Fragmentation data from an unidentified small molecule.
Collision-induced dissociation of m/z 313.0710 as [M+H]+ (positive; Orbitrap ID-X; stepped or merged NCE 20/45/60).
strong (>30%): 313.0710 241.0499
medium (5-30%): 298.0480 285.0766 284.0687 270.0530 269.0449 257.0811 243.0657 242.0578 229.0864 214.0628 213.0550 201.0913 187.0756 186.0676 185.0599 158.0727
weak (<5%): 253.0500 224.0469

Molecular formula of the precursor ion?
C17H13O6+
From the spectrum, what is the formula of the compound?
C17H12O6
Structure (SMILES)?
COc1cc2c(c3oc(=O)c4c(c13)CCC4=O)C1C=COC1O2
So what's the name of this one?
AFLATOXIN B1
